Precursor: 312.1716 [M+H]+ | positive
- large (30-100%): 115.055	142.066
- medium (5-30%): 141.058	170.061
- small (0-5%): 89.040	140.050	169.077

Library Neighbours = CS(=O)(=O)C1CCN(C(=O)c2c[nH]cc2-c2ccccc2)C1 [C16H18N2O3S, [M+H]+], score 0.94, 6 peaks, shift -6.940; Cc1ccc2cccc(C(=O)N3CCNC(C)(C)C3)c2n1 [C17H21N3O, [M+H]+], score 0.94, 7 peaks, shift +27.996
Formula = C18H21N3O2
Fragments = 170.061 C11H8NO+, 169.077 C11H9N2+, 142.066 C10H8N+, 141.058 C10H7N+, 140.050 C10H6N+
Smiles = Cc1ccc2cccc(C(=O)NC3CCN(C(C)C)C3=O)c2n1
Name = 2-methyl-N-[2-oxo-1-(propan-2-yl)pyrrolidin-3-yl]quinoline-8-carboxamide
Instrument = Bruker timsTOF Pro 2
Collision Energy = 60 eV
Ccs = 174.1
